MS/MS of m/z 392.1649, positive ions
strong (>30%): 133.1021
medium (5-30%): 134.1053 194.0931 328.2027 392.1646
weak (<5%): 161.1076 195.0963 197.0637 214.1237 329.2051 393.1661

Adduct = [M+H]+
Neutral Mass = 391.1566
Candidate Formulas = C19H31ClFNS2 (+1.5 ppm), C17H30NO5PS (-1.6 ppm), C19H25N3O4S (+2.7 ppm), C15H25N3O9 (-3.7 ppm), C11H24F3N7O3S (-9.5 ppm); 105 CHNOPSFCl formulas within 10 ppm
Formula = C19H25N3O4S
Name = 1-(3-methyl-1,2-oxazole-5-carbonyl)-4-(2,3,5,6-tetramethylbenzenesulfonyl)piperazine
Smiles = O=S(=O)(c1c(C)c(C)cc(C)c1C)N1CCN(C(=O)c2cc(C)no2)CC1
Instrument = Bruker timsTOF Pro 2
Collision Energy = 20 eV
Ccs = 192.6
